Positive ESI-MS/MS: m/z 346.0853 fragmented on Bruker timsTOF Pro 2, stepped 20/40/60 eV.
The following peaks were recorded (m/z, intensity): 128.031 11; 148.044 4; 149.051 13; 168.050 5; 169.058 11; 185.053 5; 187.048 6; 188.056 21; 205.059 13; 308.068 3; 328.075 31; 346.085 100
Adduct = [M+H]+
Neutral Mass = 345.0770
Precursor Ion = C11H16F4N3O3S+
Fragments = 328.075 C11H14F4N3O2S+; 169.058 C8H7F2N2+
Neutral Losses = H2O (water) to 328.075
Formula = C11H15F4N3O3S
Groups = alcohol; aniline nitrogen; sulfonamide; pyridine; trifluoromethyl
Smiles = O=S(=O)(NCCCF)c1cnc(NCCO)c(C(F)(F)F)c1
